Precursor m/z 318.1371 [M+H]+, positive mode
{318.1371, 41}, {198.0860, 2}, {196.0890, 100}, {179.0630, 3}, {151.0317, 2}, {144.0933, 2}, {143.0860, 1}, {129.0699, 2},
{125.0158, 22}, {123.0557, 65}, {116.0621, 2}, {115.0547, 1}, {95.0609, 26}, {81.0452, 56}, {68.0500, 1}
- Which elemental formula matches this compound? C17H20ClN3O
- Which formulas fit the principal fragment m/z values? 196.0890 C11H15ClN+, 123.0557 C6H7N2O+, 81.0452 C4H5N2+
- SMILES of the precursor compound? O=C(CCc1c[nH]cn1)N1CCCC1Cc1ccccc1Cl
- Instrument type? Bruker timsTOF Pro 2
- CE: stepped 20/40/60 eV
- CCS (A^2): 172.8
